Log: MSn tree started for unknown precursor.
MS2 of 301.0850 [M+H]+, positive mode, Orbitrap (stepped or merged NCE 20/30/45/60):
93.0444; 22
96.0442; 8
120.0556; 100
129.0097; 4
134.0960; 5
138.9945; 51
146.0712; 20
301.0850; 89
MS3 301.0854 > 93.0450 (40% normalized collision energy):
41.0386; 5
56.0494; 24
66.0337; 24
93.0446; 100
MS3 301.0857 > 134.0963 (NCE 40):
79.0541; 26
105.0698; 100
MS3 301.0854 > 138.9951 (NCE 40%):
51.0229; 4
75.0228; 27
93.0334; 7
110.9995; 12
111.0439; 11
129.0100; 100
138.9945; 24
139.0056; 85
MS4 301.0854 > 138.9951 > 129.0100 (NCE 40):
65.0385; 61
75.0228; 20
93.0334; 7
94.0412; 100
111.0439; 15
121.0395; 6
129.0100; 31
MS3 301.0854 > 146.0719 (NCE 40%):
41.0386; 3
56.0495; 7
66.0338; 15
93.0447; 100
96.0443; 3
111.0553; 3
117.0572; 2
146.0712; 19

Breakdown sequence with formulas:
C15H14ClN4O+ -(C8H10N4)-> C7H4ClO+
C15H14ClN4O+ -(C7H6ClNO)-> C8H8N3+
1. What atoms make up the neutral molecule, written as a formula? C15H13ClN4O
2. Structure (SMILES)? CC(NC(=O)c1ccc(Cl)cc1)c1nnc2ccccn12
